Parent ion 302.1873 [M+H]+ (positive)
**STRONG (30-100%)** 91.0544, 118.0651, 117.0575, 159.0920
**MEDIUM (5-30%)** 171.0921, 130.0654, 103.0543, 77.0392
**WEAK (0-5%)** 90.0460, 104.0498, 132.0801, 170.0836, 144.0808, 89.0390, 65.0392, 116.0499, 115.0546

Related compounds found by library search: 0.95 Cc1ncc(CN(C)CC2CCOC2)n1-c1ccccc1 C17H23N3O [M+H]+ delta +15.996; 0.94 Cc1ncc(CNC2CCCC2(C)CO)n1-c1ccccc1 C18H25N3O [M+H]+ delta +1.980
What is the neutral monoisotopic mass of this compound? 301.1790
Formula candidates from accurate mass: C14H24FN3O3 (-0.5 ppm), C9H25ClFN7O (+2.4 ppm), C17H23N3O2 (+3.3 ppm), C12H23F4N3O (+7.6 ppm); 16 CHNOPSFCl formulas within 10 ppm
Elemental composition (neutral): C17H23N3O2
Diagnostic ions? 77.0392 = phenyl
Molecular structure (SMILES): CCC(CNCc1cnc(C)n1-c1ccccc1)C(=O)OC
Instrument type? Bruker timsTOF Pro 2
Collision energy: 60 eV
Collision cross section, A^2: 172.2
